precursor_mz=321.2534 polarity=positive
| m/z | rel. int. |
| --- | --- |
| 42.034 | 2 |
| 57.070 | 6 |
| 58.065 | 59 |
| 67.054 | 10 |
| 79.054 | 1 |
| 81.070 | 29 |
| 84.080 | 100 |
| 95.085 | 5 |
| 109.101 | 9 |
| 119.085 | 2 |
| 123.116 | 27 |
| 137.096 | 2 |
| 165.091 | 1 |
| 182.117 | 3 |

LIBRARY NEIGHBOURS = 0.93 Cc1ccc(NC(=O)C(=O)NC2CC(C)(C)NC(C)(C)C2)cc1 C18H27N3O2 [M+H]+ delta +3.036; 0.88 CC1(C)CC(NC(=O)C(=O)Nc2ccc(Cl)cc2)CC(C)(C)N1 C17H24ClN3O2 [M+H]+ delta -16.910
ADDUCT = [M+H]+
NEUTRAL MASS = 320.2464
CANDIDATE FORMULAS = C19H32N2O2 (-0.8 ppm), C12H32N8S (-2.9 ppm), C12H29FN8O (+4.0 ppm); 5 CHNOPSFCl formulas within 5 ppm
FORMULA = C19H32N2O2
NAME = 9-oxo-N-(2,2,6,6-tetramethyl-4-piperidinyl)bicyclo[3.3.1]nonane-3-carboxamide
SMILES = CC1(C)CC(NC(=O)C2CC3CCCC(C2)C3=O)CC(C)(C)N1
INSTRUMENT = Orbitrap ID-X
COLLISION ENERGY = NCE 60
